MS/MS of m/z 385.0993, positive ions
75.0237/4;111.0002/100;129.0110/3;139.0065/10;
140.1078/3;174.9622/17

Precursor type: [M+H]+. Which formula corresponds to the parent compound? C17H21ClN2O4S. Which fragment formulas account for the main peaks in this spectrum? 174.9622 C6H4ClO2S+; 111.0002 C6H4Cl+; 75.0237 C6H3+. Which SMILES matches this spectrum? S(=O)(=O)(c1ccc(Cl)cc1)N(C)CC(=O)N1CC2C3CCC(O3)C2C1. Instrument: Bruker timsTOF Pro 2. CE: 60 eV. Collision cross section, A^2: 187.3.
